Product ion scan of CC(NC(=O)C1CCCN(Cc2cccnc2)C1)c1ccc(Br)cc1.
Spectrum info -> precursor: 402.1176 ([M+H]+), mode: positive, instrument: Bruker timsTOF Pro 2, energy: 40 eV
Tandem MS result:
m/z (Th)   abundance
---------------------
94.0653    100
182.9807   74
175.1235   65
92.0494    40
127.0871   40
203.1182   39
104.0623   33
84.0808    32
110.0605   12
135.0915   11
220.1446   9
311.0582   7
309.0626   4
82.0641    3
309.0531   2
CCS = 193.6
